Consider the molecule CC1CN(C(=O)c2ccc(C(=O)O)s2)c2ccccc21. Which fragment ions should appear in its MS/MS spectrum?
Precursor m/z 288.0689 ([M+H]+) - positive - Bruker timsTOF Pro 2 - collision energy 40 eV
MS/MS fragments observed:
intense: 154.9803 [C6H3O3S+]. moderate: 110.9902 [C5H3OS+], 134.0971 [C9H12N+], 156.9761. faint: 82.9953 [C4H3S+], 115.0545 [C9H7+], 118.0648 [C8H8N+], 132.0812 [C9H10N+], 142.0659 [C10H8N+].
